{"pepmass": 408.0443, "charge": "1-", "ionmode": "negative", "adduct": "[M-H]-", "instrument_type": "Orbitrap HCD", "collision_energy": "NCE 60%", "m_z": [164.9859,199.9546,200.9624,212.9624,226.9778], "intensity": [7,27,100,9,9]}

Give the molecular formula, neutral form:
C19H18Cl3N3O
Please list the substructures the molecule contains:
tertiary amine, benzene ring, piperidine, imidazole, aryl chloride
Structural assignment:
O=c1[nH]c2cc(Cl)c(Cl)cc2n1C1CCN(Cc2ccc(Cl)cc2)CC1
